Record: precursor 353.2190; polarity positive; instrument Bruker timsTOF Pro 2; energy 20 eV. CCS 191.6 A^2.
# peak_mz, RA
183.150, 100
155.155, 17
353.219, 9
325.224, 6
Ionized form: [M+H]+. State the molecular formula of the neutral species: C17H28N4O4. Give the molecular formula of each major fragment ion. 325.224 C16H29N4O3+, 183.150 C10H19N2O+, 155.155 C9H19N2+. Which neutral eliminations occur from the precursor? CO (carbon monoxide) to 325.224. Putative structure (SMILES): CCCN1CCN(Cc2nnc(C3(OC)CCOC3)o2)C(C)(C)C1=O.
